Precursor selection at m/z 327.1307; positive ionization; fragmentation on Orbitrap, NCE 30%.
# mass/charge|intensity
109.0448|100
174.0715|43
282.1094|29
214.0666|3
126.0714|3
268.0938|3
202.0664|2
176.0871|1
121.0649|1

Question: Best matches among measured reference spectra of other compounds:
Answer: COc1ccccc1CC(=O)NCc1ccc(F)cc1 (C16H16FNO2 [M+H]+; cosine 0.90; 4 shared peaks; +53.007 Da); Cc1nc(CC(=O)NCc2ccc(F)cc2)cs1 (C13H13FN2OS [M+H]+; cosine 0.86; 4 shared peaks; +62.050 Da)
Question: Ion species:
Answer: [M+H]+
Question: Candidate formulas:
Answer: C19H16F2N2O (+1.1 ppm), C15H28Cl2OS (-1.1 ppm), C13H18N4O6 (+2.4 ppm), C11H23FN4O2S2 (-3.7 ppm); 27 CHNOPSFCl formulas within 5 ppm
Question: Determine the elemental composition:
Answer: C19H16F2N2O
Question: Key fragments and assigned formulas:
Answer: 174.0715 C11H9FN+; 109.0448 C7H6F+
Question: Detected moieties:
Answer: amide, benzene ring, aryl fluoride
Question: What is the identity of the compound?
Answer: 2-[1-(4-FLUOROPHENYL)-1H-PYRROL-2-YL]-N-[(4-FLUOROPHENYL)METHYL]ACETAMIDE
Question: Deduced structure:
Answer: c1(CNC(=O)Cc2cccn2-c2ccc(F)cc2)ccc(F)cc1
